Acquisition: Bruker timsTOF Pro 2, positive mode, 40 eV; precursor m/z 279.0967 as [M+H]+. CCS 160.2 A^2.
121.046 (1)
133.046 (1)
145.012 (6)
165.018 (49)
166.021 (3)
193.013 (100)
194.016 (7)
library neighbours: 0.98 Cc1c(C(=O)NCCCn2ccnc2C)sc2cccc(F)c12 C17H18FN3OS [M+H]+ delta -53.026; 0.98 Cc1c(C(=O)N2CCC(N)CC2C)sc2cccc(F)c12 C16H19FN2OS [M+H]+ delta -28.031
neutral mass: 278.0889
formula: C14H15FN2OS
fragments: 193.013 C10H6FOS+; 165.018 C9H6FS+
groups: amide, primary amine, benzene ring, pyrrolidine, thiophene, aryl fluoride
smiles: Cc1c(C(=O)N2CCC(N)C2)sc2cccc(F)c12
